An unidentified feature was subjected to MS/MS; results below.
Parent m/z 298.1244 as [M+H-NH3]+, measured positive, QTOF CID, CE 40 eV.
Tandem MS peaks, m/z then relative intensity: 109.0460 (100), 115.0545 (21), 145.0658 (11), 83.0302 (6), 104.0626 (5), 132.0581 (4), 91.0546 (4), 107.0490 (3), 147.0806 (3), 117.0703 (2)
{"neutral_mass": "314.1431", "precursor_ion": "C18H17FNO2+", "diagnostic_ions": "109.0460 = fluorobenzyl, 91.0546 = benzyl/tropylium", "formula": "C18H19FN2O2", "rdbe": "10", "groups": "amide, methoxy, primary amine, benzene ring, aryl fluoride", "smiles": "COc1cccc2c1CCC2(N)C(=O)NCc1cccc(F)c1"}
